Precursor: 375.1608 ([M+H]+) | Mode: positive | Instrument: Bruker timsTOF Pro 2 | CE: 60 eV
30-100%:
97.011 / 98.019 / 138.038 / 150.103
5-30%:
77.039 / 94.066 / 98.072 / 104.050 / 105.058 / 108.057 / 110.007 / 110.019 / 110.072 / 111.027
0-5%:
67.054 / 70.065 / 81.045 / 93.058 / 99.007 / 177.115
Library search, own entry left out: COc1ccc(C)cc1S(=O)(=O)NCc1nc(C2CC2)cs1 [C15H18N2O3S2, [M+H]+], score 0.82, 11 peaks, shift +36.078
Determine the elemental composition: C17H22N6O2S
What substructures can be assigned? lactam; urea; pyrazole; thiazole
Molecular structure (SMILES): Cn1ccc(N2CCCC(NC(=O)NCc3nc(C4CC4)cs3)C2=O)n1
